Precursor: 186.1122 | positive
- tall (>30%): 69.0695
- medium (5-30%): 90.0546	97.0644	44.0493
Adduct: [M+H]+
Neutral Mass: 185.1052
Candidate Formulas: C9H15NO3 (-1.5 ppm)
Formula: C9H15NO3
Precursor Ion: C9H16NO3+
Smiles: CC(NC(=O)C1CCCC1)C(=O)O
Instrument: Orbitrap ID-X
Collision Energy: NCE 20
